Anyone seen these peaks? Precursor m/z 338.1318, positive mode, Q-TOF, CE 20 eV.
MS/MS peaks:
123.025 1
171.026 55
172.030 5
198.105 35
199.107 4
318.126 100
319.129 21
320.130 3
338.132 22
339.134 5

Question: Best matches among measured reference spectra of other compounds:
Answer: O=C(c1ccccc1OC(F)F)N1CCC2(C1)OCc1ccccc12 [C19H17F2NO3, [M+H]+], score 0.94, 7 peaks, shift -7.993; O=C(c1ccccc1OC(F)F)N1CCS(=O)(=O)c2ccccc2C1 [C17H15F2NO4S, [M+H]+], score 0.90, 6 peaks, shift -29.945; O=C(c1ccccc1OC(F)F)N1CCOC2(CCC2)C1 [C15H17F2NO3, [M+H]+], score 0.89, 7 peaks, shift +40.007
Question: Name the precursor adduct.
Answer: [M+H]+
Question: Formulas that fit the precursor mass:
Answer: C11H20F5N3OS (-0.6 ppm), C16H17F2N3O3 (+2.2 ppm), C13H24ClN3O3S (+5.4 ppm), C21H17F2NO (-9.8 ppm); 59 CHNOPSFCl formulas within 10 ppm
Question: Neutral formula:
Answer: C16H17F2N3O3
Question: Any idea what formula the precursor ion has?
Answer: C16H18F2N3O3+
Question: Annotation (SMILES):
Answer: Cc1noc(C2CCN(C(=O)c3ccccc3OC(F)F)CC2)n1
